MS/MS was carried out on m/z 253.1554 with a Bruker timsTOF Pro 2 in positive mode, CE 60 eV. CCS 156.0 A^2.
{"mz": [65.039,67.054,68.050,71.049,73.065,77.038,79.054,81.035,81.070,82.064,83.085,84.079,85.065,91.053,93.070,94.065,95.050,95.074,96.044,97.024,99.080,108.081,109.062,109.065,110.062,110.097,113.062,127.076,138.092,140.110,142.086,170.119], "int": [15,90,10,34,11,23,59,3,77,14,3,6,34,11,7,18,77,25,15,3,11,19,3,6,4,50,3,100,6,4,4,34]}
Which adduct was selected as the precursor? [M+H]+
Anyone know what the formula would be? C13H20N2O3
Candidate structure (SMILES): COC(=O)C1CCN(Cc2ncc(C)o2)CC1C
What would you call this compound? methyl 3-methyl-1-[(5-methyl-1,3-oxazol-2-yl)methyl]piperidine-4-carboxylate
